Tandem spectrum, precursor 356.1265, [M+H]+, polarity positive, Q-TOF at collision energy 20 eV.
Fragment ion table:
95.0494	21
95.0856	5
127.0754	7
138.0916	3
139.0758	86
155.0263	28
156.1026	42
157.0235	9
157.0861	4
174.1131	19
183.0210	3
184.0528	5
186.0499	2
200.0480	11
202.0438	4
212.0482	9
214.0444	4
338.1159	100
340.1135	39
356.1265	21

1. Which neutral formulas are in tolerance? C17H22ClNO5 (+1.6 ppm), C10H20Cl2FN9 (-3.0 ppm), C7H21Cl2F2N9O (-6.2 ppm), C18H20F3NOS (-7.2 ppm); 79 CHNOPSFCl formulas within 10 ppm
2. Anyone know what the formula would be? C17H22ClNO5
3. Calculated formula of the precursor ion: C17H23ClNO5+
4. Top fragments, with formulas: 338.1159 C17H21ClNO4+, 156.1026 C8H14NO2+, 139.0758 C8H11O2+
5. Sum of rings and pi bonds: 7
6. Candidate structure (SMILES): COc1ccc(Cl)cc1CC(=O)NCC(C(=O)O)C1CCOCC1
